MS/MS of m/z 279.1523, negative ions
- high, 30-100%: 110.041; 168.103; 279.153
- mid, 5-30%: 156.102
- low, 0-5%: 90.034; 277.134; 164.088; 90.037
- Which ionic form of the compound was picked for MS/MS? [M-H]-
- Theoretical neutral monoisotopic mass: 280.1587
- MolecularFormula: C15H21FN2O2
- Formula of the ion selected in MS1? C15H20FN2O2-
- Determine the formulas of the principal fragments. 168.103 C9H14NO2-, 156.102 C8H14NO2-, 110.041 C6H5FN-
- How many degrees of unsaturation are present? 6
- SMILES: CC(C)(CO)NC(=O)C1CCN(c2ccccc2F)C1
- Instrument: Bruker timsTOF Pro 2
- CE: 20/40/60 eV combined
- CCS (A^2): 169.6
